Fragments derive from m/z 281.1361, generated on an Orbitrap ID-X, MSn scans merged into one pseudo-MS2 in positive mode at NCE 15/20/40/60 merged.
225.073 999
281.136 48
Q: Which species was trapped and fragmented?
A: [M+Na]+
Q: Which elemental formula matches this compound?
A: C13H22O5
Q: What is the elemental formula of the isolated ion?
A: C13H22NaO5+
Q: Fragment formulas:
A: 225.073 C9H14NaO5+
Q: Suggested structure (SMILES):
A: C#CCOCCOCCOCC(=O)OC(C)(C)C
Q: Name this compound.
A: PROPARGYL-PEG2-CH2CO2TBU
